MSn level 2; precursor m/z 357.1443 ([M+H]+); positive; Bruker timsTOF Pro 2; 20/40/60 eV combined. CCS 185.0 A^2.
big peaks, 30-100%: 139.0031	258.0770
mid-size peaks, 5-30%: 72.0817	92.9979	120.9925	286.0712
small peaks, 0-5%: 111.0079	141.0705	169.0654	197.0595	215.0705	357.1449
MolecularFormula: C19H20N2O5. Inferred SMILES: O=C(O)c1coc(C(=O)NC(Cc2ccccc2)C(=O)N2CCCC2)c1. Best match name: 5-{[1-oxo-3-phenyl-1-(pyrrolidin-1-yl)propan-2-yl]carbamoyl}furan-3-carboxylic acid.
